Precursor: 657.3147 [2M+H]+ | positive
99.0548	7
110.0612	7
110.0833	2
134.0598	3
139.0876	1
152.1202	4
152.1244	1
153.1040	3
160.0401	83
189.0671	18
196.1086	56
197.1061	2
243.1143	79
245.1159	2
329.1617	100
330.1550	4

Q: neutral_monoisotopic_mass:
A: 328.1535
Q: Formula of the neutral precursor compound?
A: C17H20N4O3
Q: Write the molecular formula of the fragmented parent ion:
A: C34H41N8O6+
Q: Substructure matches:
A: amide; urea; pyridine; piperidine; furan
Q: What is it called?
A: 1-(1-{5-methylfuro[3,2-b]pyridine-2-carbonyl}piperidin-3-yl)imidazolidin-2-one
Q: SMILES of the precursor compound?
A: Cc1ccc2oc(C(=O)N3CCCC(N4CCNC4=O)C3)cc2n1
Q: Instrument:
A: Bruker timsTOF Pro 2
Q: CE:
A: 60 eV
Q: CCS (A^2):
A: 244.6
